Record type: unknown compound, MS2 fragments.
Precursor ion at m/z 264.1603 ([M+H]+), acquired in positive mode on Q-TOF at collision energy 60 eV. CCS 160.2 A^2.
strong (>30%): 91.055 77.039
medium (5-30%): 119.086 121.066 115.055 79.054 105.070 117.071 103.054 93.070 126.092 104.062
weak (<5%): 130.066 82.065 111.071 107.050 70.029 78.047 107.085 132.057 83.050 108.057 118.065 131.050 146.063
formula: C15H21NO3
smiles: Cc1ccc2c(c1)CN(C(=O)C(O)C(C)C)CCO2
